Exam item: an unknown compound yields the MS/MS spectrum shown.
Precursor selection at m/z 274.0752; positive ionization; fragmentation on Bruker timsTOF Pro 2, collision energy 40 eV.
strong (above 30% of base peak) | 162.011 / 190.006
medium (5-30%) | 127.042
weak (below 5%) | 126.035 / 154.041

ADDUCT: [M+H]+
FORMULA: C14H12ClN3O
SMILES: CN(CCC#N)C(=O)c1cc(Cl)cc2cccnc12
